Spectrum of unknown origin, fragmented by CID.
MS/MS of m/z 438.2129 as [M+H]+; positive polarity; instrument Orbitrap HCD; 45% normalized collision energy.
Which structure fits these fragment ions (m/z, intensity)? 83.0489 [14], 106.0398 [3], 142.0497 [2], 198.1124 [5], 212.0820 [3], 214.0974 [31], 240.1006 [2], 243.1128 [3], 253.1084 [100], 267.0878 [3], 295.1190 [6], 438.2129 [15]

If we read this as [M+H]+, the neutral should be 438.2129 - 1.0073 = 437.2056 Da.
5 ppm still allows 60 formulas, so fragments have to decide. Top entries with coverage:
C19H31F3N3O3P +0.3 ppm, 79%
C17H28N9O3P +0.8 ppm, 95%
C21H29F2N5OS -1.1 ppm, 98%
C23H27N5O4 -1.6 ppm, 100%
C13H31ClF3N9S -1.7 ppm, 84%
Chosen: C23H27N5O4. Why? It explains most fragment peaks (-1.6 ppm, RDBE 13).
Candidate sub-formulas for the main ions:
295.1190 C16H15N4O2+, loss of C7H13NO2
253.1084 C14H13N4O+, loss of C9H15NO3
212.0820 C12H10N3O+, loss of C11H18N2O3
198.1124 C10H16NO3+, loss of C13H12N4O
83.0489 C5H7O+, loss of C18H21N5O3
Fragment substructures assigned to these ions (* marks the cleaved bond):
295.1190 *C(=O)CCNc1c(-c2ccc(OC)cc2)nc2cnccn12
253.1084 *CNc1c(-c2ccc(OC)cc2)nc2cnccn12
212.0820 *Oc1ccc(-c2nc3cnccn3c2*)cc1
198.1124 *CCC(=O)N1CCC2(CC1)OCCO2
Which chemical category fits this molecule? Organoheterocyclic compounds / Azoles
Best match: 1-{1,4-DIOXA-8-AZASPIRO[4.5]DECAN-8-YL}-3-{[2-(4-METHOXYPHENYL)IMIDAZO[1,2-A]PYRAZIN-3-YL]AMINO}PROPAN-1-ONE (C23H27N5O4), SMILES C12(CCN(C(=O)CCNc3c(-c4ccc(OC)cc4)nc4cnccn34)CC1)OCCO2
